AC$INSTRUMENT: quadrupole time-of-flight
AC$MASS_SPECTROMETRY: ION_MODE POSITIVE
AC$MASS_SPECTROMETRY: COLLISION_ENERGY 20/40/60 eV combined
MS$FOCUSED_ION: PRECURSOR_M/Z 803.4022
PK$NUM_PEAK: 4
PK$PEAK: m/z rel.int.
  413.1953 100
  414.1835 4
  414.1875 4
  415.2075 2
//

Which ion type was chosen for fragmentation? [2M+Na]+
What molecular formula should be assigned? C23H26N4O2
What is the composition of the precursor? C46H52N8NaO4+
Formula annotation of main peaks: 413.1953 C23H26N4NaO2+
